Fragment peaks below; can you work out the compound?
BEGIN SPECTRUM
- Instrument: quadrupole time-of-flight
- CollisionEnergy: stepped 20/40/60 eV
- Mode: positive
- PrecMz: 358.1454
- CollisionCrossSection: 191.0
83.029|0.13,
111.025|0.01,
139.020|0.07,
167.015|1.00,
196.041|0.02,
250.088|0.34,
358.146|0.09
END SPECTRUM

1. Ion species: [M+H]+
2. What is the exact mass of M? 357.1376
3. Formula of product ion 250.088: C13H13FNO3+
4. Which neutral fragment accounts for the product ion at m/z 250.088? C7H8O
5. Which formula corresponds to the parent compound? C20H20FNO4
6. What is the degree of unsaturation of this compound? 11
7. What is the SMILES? Cc1ccc(OC2CCN(C(=O)c3ccc(C(=O)O)cc3F)CC2)cc1
8. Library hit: 3-fluoro-4-[4-(4-methylphenoxy)piperidine-1-carbonyl]benzoic acid
